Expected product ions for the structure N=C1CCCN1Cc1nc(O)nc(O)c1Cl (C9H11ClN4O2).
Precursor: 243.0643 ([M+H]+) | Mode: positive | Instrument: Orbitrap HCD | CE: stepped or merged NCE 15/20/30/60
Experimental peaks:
>30%: 68.0491,155.0366,183.0318,226.0375,243.0638. 5-30%: 87.9944,97.0757,119.0600,162.0658. <5%: 52.0179,129.9687,146.9953.
